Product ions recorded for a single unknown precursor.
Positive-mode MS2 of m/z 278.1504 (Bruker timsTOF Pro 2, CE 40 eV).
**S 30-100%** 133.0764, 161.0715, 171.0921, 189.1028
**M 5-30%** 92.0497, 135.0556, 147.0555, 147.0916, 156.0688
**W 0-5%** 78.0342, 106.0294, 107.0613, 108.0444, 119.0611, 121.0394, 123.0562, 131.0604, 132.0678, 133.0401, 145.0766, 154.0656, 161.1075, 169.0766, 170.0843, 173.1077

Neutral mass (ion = [M+H]+): 278.1504 - 1.0073 = 277.1431 Da.
How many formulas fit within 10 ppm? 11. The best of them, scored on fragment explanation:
C14H19N3O3 +1.7 ppm, 95%
C8H20N7O2P +5.5 ppm, 75%
C12H16FN7 -7.2 ppm, 37%
Chosen: C14H19N3O3. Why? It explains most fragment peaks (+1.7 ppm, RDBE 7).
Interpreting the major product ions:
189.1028 C11H13N2O+, loss of C3H7NO2
171.0921 C11H11N2+, loss of C3H9NO3
161.0715 C9H9N2O+, loss of C5H11NO2
156.0688 C10H8N2+, loss of C4H12NO3
147.0916 C9H11N2+, loss of C5H9NO3
147.0555 C8H7N2O+, loss of C6H13NO2
135.0556 C7H7N2O+, loss of C7H13NO2
133.0764 C8H9N2+, loss of C6H11NO3
119.0611 C7H7N2+, loss of C7H13NO3
Observed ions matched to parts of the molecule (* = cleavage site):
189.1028 *C(=O)c1cccnc1N1CCCCC1
147.0555 *c1ncccc1C(=O)NC(*)C
The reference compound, CC(NC(=O)c1cccnc1N1CCCCC1)C(=O)O, has the formula C14H19N3O3.
